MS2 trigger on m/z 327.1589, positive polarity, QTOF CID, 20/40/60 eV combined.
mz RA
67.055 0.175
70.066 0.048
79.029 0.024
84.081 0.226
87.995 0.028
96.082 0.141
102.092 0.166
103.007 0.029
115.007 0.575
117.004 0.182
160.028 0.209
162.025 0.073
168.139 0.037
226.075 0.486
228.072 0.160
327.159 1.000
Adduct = [M+H]+
Neutral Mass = 326.1510
Precursor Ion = C15H24ClN4O2+
Fragments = 226.075 C10H13ClN3O+, 160.028 C5H7ClN3O+, 115.007 C4H4ClN2+, 84.081 C5H10N+, 67.055 C5H7+
Diagnostic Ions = 70.066 = pyrrolinium (proline/pyrrolidine immonium)
Formula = C15H23ClN4O2
Rdbe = 6
Groups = amide, methoxy, tertiary amine, pyrrolidine, pyrazole, aryl chloride
Name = 2-(4-chloro-1H-pyrazol-1-yl)-N-[(1R,2S)-2-(3-methoxypyrrolidin-1-yl)cyclopentyl]acetamide
Smiles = COC1CCN(C2CCCC2NC(=O)Cn2cc(Cl)cn2)C1
